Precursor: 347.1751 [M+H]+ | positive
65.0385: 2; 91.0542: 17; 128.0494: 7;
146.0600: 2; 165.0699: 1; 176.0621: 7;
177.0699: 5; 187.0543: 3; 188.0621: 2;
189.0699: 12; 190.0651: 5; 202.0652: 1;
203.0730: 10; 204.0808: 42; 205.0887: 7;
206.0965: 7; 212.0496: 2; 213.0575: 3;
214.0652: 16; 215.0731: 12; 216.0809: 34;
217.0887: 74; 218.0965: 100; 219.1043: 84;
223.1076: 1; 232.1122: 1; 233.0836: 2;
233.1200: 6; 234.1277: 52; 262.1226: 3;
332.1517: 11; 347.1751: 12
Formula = C22H22N2O2
Fragments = 219.1043 C16H13N+; 218.0965 C16H12N+; 217.0887 C16H11N+
Groups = amide; benzene ring; pyridine; morpholine
Smiles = CCc1ccc(-c2cc(C(=O)N3CCOCC3)c3ccccc3n2)cc1
Instrument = Orbitrap ID-X, MSn scans merged into one pseudo-MS2
Collision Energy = stepped or merged NCE 20/40/60
